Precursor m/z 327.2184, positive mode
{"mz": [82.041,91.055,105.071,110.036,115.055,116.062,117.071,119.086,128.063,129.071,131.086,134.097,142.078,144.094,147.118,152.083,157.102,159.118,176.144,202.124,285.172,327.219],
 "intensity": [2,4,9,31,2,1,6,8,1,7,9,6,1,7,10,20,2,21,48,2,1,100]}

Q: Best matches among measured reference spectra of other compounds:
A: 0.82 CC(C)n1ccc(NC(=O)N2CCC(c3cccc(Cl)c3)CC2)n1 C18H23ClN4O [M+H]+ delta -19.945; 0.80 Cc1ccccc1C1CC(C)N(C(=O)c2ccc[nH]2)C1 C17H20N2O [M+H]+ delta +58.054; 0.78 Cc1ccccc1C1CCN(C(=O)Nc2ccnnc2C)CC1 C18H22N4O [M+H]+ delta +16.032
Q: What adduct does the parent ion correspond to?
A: [M+H]+
Q: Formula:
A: C19H26N4O
Q: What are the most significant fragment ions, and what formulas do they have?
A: 176.144 C12H18N+; 159.118 C12H15+; 152.083 C7H10N3O+; 147.118 C11H15+; 131.086 C10H11+; 119.086 C9H11+; 110.036 C4H4N3O+; 105.071 C8H9+
Q: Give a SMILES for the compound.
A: CC(C)c1cccc2c1CCN(C(=O)Nc1ccn(C(C)C)n1)C2
Q: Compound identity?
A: 5-(propan-2-yl)-N-[1-(propan-2-yl)-1H-pyrazol-3-yl]-1,2,3,4-tetrahydroisoquinoline-2-carboxamide
Q: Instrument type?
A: Bruker timsTOF Pro 2
Q: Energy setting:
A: stepped 20/40/60 eV
Q: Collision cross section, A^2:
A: 189.3
